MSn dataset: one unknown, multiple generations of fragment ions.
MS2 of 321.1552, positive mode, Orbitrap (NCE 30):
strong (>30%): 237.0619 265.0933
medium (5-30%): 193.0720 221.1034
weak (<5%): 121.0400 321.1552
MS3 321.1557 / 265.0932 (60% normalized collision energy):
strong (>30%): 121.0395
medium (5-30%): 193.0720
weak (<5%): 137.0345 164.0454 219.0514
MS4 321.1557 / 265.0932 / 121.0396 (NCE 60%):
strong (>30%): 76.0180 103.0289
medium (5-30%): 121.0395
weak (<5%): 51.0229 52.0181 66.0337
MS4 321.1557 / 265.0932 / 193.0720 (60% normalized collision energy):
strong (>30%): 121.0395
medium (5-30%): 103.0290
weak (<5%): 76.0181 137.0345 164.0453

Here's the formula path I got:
C15H21N4O4+, minus C4H8 gives C11H13N4O4+, minus C3H4O2 gives C8H9N4O2+
What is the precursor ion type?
[M+H]+
State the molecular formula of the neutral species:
C15H20N4O4
Structure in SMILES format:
n1cc(-c2noc(CNC(=O)OC(C)(C)C)n2)ccc1OCC
